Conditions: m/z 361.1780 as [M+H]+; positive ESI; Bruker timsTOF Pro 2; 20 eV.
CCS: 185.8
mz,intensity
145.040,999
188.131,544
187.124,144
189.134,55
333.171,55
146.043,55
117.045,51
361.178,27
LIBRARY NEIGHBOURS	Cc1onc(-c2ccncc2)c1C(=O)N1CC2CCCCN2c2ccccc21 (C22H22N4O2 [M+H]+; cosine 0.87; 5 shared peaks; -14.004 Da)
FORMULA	C20H20N6O
PRECURSOR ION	C20H21N6O+
FRAGMENTS	188.131 C12H16N2+, 187.124 C12H15N2+
SMILES	c1nnnn1-c1cccc(C(=O)N2CC3CCCCN3c3ccccc32)c1
NAME	1-(3-{5H,6H,6aH,7H,8H,9H,10H-pyrido[1,2-a]quinoxaline-5-carbonyl}phenyl)-1H-1,2,3,4-tetrazole
